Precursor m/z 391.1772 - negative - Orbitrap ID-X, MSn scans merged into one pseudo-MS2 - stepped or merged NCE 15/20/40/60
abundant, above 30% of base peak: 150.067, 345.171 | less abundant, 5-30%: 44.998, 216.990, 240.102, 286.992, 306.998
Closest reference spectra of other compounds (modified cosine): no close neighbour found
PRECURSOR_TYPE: [M+HCOO]-
Monoisotopic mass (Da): 346.1794
So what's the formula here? C21H22N4O
Main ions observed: 345.171 C21H21N4O-; 150.067 C7H8N3O-
Which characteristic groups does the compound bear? amide; benzene ring; pyridine; pyrazole
Any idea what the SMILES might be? Cc1ccc(CC(NC(=O)c2n[nH]c3c2CCC3)c2ccccn2)cc1
